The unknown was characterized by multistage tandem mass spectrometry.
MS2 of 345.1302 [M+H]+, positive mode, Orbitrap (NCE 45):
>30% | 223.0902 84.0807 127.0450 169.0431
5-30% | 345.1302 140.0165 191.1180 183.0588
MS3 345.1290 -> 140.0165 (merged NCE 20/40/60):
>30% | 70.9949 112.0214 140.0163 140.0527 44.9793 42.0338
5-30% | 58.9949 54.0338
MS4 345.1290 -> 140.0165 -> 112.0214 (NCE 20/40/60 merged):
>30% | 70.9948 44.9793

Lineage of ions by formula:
C15H25N2O3S2+ -(C9H19NO2S)-> C6H6NOS+ -(CO)-> C5H6NS+
formula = C15H24N2O3S2
smiles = Cc1nc(C)c(C(=O)N2CCC(S(=O)(=O)CC(C)C)CC2)s1
